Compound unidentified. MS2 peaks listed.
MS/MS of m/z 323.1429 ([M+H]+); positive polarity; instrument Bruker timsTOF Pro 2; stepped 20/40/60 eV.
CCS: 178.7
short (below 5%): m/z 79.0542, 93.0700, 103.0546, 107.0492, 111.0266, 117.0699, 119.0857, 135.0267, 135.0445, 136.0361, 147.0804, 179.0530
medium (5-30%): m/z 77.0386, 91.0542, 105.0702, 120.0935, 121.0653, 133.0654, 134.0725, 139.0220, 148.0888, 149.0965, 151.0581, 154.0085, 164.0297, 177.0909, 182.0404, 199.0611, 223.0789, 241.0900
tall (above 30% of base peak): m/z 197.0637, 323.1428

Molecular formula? C16H22N2O3S. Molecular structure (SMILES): CCOc1ccc(S(=O)(=O)n2cnc(C)c2)cc1C(C)(C)C.
